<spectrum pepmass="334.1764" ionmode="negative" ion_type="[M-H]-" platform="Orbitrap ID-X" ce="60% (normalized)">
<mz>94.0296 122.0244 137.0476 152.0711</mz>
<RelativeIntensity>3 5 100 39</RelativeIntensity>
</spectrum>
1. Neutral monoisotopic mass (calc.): 335.1845
2. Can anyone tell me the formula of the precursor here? C17H24N3O4-
3. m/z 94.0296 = C5H4NO-
4. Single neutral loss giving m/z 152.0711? C9H14N2O2
5. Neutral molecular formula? C17H25N3O4
6. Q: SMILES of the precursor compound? COc1cc(NC(=O)NC2CN(C3CCOCC3)C2)cc(OC)c1
